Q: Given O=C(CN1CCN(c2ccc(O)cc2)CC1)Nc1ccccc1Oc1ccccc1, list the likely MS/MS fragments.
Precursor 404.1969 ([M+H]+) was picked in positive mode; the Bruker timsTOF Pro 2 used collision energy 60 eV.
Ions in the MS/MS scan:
| m/z | Abundance % | Annotation |
| ----- | ----- | ----- |
| 120.0447 | 100 | C7H6NO+ |
| 148.0761 | 50 | C9H10NO+ |
| 70.0654 | 45 | C4H8N+ |
| 176.0949 | 30 | C10H12N2O+ |
| 93.0337 | 13 | C6H5O+ |
| 191.1183 | 6 | C11H15N2O+ |
| 136.0763 | 5 | C8H10NO+ |
| 97.0767 | 5 | C5H9N2+ |
